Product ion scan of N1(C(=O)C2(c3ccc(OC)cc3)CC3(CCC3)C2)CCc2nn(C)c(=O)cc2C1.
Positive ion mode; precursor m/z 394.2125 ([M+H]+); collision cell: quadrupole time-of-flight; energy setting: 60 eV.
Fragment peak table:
BEGIN PEAKS
* 164.082 / 100 [C8H10N3O+]
* 121.065 / 98 [C8H9O+]
* 133.065 / 76 [C9H9O+]
* 159.081 / 64 [C11H11O+]
* 144.058 / 51 [C8H6N3+]
* 163.075 / 47 [C10H11O2+]
* 91.054 / 41 [C7H7+]
* 158.073 / 38 [C9H8N3+]
END PEAKS
